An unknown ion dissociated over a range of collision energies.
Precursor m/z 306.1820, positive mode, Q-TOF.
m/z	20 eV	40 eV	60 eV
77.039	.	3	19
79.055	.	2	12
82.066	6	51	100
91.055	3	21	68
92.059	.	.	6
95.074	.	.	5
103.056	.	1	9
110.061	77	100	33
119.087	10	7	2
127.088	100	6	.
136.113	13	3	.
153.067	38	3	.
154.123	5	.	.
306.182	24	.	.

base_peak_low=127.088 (C6H11N2O+); base_peak_high=82.066 (C5H8N+)
{"adduct": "[M+H]+", "fragments": "153.067 C7H9N2O2+, 136.113 C9H14N+, 127.088 C6H11N2O+, 110.061 C6H8NO+, 91.055 C7H7+, 82.066 C5H8N+, 79.055 C6H7+, 77.039 C6H5+", "formula": "C16H23N3O3", "smiles": "CCc1nc(CNC(=O)NCC23CC2COC32CCC2)co1"}
